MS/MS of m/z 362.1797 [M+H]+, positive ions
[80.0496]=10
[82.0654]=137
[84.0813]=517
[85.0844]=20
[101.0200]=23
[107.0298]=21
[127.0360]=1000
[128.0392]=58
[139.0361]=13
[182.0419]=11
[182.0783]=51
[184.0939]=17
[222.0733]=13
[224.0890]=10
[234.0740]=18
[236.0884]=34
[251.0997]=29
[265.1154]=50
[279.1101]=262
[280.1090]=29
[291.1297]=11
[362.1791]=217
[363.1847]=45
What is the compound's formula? C18H21F2N5O. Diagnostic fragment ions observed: 84.0813 = tetrahydropyridinium (piperidine type). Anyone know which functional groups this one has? amide, secondary amine, benzene ring, piperidine, aryl fluoride. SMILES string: O=C(c1cn(C2CCNCC2)nn1)N(Cc1ccc(F)cc1F)C1CC1. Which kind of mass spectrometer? Bruker timsTOF Pro 2. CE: stepped 20/40/60 eV. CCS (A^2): 187.7.
